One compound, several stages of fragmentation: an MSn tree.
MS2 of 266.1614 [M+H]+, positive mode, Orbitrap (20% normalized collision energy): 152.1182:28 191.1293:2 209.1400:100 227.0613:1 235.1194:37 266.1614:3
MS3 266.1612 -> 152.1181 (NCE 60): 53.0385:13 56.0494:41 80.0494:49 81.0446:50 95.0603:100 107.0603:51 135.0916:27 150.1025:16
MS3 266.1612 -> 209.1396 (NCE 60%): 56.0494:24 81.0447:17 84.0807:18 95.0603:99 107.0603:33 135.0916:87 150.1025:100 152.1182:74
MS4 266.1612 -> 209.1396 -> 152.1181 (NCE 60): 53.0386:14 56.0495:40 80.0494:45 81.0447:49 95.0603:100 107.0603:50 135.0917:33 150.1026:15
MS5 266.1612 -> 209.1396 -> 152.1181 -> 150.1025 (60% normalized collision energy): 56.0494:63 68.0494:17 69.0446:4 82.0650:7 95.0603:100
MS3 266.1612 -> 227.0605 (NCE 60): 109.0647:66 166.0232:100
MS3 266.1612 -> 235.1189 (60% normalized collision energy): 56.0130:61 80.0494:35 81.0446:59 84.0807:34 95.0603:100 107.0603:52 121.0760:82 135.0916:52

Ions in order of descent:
C12H20N5O2+ -(C4H6N2O2)-> C8H14N3+
C12H20N5O2+ -(C2H3NO)-> C10H17N4O+ -(C2H3NO)-> C8H14N3+ -(H2)-> C8H12N3+
C12H20N5O2+ -(CH5N)-> C11H15N4O2+
Predicted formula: C12H19N5O2. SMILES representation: C1CN(C(=O)CNC(=O)NC)CCC1c1cnc[nH]1.
